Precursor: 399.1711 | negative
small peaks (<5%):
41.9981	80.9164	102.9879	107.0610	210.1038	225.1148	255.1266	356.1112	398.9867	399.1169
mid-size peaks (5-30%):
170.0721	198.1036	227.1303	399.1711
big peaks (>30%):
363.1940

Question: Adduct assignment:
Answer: [M+Cl]-
Question: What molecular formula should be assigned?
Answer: C20H24N6O
Question: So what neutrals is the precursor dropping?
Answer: ClH (hydrogen chloride) to 363.1940
Question: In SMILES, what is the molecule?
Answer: CC(C)(C(=O)N1CCC(c2nc(-c3ccccc3)n[nH]2)CC1)c1cnc[nH]1
Question: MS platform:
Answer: Orbitrap ID-X
Question: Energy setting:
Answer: NCE 15/20/60 merged
